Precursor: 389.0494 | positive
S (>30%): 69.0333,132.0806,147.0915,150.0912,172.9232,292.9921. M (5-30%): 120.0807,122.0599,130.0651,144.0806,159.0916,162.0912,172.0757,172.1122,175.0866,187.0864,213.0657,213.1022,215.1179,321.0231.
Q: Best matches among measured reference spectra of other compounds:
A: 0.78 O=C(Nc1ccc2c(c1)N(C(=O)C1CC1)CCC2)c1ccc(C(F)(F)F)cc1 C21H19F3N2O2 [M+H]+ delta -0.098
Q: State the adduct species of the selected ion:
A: [M+H]+
Q: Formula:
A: C18H17BrN2O3
Q: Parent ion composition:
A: C18H18BrN2O3+
Q: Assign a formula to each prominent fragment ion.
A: 292.9921 C12H10BrN2O2+, 175.0866 C10H11N2O+, 172.9232 C5H2BrO2+, 172.0757 C11H10NO+, 147.0915 C9H11N2+, 132.0806 C9H10N+, 122.0599 C7H8NO+, 69.0333 C4H5O+
Q: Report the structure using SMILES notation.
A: O=C(Nc1ccc2c(c1)N(C(=O)C1CC1)CCC2)c1ccc(Br)o1
Q: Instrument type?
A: Orbitrap ID-X
Q: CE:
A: 60% (normalized)
